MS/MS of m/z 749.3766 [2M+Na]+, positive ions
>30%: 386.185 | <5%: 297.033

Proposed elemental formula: C22H25N3O2. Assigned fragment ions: 386.185 C22H25N3NaO2+. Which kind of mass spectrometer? Bruker timsTOF Pro 2. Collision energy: 60 eV. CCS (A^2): 276.1.
